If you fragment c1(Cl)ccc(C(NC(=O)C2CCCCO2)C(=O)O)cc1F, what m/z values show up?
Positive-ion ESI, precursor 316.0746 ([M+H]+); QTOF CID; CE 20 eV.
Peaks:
# Product m/z, rel. int., annotation
85.0656, 1.000, C5H9O+
158.0172, 0.299, C7H6ClFN+
270.0698, 0.229, C13H14ClFNO2+
204.0228, 0.155, C8H8ClFNO2+
186.9965, 0.114, C8H5ClFO2+
316.0749, 0.098, C14H16ClFNO4+
130.0867, 0.082, C6H12NO2+
67.0552, 0.033, C5H7+
CCS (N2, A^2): 171.9
